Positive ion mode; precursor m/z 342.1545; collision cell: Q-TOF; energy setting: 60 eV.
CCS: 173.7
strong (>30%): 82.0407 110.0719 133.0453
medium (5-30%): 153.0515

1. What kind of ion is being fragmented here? [M+H]+
2. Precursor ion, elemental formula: C15H19F3N5O+
3. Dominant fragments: 153.0515 C9H7F2+, 133.0453 C9H6F+
4. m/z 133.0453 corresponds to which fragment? C9H6F+
5. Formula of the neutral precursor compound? C15H18F3N5O
6. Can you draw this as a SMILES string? CCn1ncc(CNC(=O)NC(C)c2ccccc2C(F)(F)F)n1
